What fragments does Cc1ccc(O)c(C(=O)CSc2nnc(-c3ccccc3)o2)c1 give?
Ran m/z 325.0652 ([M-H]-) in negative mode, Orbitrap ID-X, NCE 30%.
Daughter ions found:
177.012/999 [C8H5N2OS-] 57.975/505 145.040/246 [C8H5N2O-] 277.054/101 46.996/70 [CH3S-] 66.034/34
